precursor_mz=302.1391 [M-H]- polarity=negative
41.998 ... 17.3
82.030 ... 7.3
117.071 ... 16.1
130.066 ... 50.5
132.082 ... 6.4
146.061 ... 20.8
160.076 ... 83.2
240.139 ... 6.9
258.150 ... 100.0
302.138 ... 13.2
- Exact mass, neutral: 303.1471
- Formula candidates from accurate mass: C17H21NO4 (-2.2 ppm), C9H23ClFN5O3 (-3.2 ppm), C10H21N7O2S (-4.5 ppm); 12 CHNOPSFCl formulas within 5 ppm
- Formula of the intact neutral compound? C17H21NO4
- Which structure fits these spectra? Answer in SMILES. O=C1OC(C(=O)NCC2(O)CCCCC2)Cc2ccccc21
- MS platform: Orbitrap ID-X
- Energy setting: NCE 30
